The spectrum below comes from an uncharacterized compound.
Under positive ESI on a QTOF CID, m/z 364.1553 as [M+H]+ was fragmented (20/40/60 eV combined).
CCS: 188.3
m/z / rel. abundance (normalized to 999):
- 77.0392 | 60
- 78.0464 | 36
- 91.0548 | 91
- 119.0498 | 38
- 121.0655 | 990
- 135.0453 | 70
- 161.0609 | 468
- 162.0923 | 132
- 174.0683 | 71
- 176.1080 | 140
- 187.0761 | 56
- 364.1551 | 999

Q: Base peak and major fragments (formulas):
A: 187.0761 C12H11O2+; 176.1080 C11H14NO+; 174.0683 C11H10O2+; 162.0923 C10H12NO+; 161.0609 C10H9O2+; 121.0655 C8H9O+; 91.0548 C7H7+; 77.0392 C6H5+
Q: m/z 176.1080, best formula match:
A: C11H14NO+
Q: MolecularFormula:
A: C22H21NO4
Q: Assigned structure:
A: COc1ccc(CN(C(=O)c2cc(=O)c3cc(C)ccc3o2)C2CC2)cc1
